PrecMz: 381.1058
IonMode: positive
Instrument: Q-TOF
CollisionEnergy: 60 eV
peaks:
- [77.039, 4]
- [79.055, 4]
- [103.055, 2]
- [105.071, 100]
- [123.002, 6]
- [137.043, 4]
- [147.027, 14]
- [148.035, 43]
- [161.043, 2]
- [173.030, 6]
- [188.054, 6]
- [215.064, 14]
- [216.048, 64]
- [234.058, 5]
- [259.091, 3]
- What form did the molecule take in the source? [M+H]+
- Give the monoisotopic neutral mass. 380.0977
- Give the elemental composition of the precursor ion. C16H21N4O3S2+
- Which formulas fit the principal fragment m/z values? 259.091 C14H15N2OS+; 216.048 C12H10NOS+; 215.064 C12H11N2S+; 188.054 C11H10NS+; 123.002 C5H3N2S+; 105.071 C8H9+; 79.055 C6H7+; 77.039 C6H5+
- If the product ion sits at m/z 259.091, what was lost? C2H6N2O2S
- Which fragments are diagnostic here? 77.039 = phenyl
- Identify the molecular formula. C16H20N4O3S2
- Rings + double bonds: 9
- Which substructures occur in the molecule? amide; sulfonamide; benzene ring; piperazine; thiazole
- In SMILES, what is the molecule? Cc1ccc(Cc2nc(C(=O)N3CCN(S(N)(=O)=O)CC3)cs2)cc1
- Identity: 4-{2-[(4-methylphenyl)methyl]-1,3-thiazole-4-carbonyl}piperazine-1-sulfonamide
